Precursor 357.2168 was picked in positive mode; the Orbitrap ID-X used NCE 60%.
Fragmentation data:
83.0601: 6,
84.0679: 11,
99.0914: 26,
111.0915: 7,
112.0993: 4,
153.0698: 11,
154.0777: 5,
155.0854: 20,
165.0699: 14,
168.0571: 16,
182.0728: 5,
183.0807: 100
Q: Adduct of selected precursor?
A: [M+H]+
Q: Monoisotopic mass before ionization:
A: 356.2100
Q: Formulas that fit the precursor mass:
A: C19H30F2N2S (-0.7 ppm), C21H28N2O3 (-1.3 ppm), C15H29N6O2P (+1.6 ppm); 20 CHNOPSFCl formulas within 5 ppm
Q: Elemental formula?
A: C21H28N2O3
Q: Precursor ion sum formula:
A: C21H29N2O3+
Q: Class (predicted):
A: Benzenoids > Benzene and substituted derivatives > Diphenylethers
Q: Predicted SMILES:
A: OCCOCCN1CCN(Cc2cccc(Oc3ccccc3)c2)CC1
